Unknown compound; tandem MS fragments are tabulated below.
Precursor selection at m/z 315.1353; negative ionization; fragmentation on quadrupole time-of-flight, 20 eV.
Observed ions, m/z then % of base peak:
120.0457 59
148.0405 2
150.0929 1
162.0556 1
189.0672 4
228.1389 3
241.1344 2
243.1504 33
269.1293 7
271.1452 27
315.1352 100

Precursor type [M-H]-; M(neutral) = 315.1353 + 1.0073 = 316.1426 Da.
Only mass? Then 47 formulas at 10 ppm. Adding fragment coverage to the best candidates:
C17H20N2O4 +0.9 ppm, 99%
C10H20N8O2S -1.3 ppm, 67%
C15H22F2N2OS +1.5 ppm, 68%
C12H21ClN6O2 +3.6 ppm, 72%
C11H21N6O3P +4.1 ppm, 77%
We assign C17H20N2O4, which fits the MS/MS peaks best (+0.9 ppm; RDBE = 9).
How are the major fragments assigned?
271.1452 C16H19N2O2-, loss of carbon dioxide (CO2)
269.1293 C16H17N2O2-, loss of formic acid (or H2O + CO) (CH2O2)
243.1504 C15H19N2O-, loss of C2O3
189.0672 C10H9N2O2-, loss of C7H10O2
120.0457 C7H6NO-, loss of C10H13NO3
Each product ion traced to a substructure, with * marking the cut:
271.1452 *C1CC2CCCCC2N1C(=O)c1ccc(C(N)=O)cc1
269.1293 *C1CC2CCCCC2N1C(=O)c1ccc(C(N)=O)cc1
120.0457 *c1ccc(C(N)=O)cc1
The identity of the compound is NC(=O)c1ccc(C(=O)N2C(C(=O)O)CC3CCCCC32)cc1, formula C17H20N2O4.
